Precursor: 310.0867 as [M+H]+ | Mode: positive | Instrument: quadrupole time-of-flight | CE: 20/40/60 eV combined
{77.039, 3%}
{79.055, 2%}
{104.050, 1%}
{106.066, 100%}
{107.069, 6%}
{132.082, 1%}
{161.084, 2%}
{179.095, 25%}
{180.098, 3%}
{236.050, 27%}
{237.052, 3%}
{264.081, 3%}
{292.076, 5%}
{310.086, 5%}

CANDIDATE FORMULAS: C10H14ClF2N5O2 (-3.2 ppm), C13H15N3O4S (+3.5 ppm), C7H17F2N3O6S (-3.8 ppm), C7H18Cl2FN5O3 (+7.6 ppm); 58 CHNOPSFCl formulas within 10 ppm
FORMULA: C13H15N3O4S
PRECURSOR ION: C13H16N3O4S+
FRAGMENTS: 236.050 C10H10N3O2S+, 179.095 C10H13NO2+, 106.066 C7H8N+
GROUPS: carboxylic acid, aniline nitrogen, sulfonamide, benzene ring, imidazole
SMILES: CC(Cc1ccc(NS(=O)(=O)c2c[nH]cn2)cc1)C(=O)O
NAME: 3-[4-(1H-imidazole-4-sulfonamido)phenyl]-2-methylpropanoic acid
